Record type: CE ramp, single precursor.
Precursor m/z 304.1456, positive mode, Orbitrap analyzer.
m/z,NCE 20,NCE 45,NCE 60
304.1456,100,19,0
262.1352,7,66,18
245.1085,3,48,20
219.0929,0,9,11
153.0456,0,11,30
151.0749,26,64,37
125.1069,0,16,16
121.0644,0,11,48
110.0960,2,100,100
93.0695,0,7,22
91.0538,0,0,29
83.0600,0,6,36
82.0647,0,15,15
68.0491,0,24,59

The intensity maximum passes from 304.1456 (C16H19FN3O2+) at low energy to 110.0960 (C7H12N+) at high energy.
Ion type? [M+H]+. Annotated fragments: 262.1352 C14H17FN3O+, 245.1085 C14H14FN2O+, 219.0929 C12H12FN2O+, 153.0456 C7H6FN2O+, 125.1069 C7H13N2+, 121.0644 C8H9O+, 110.0960 C7H12N+, 93.0695 C7H9+. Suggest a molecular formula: C16H18FN3O2. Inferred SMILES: CC(=O)N1CC2CC(C)N(c3nc4ccc(F)cc4o3)C2C1.
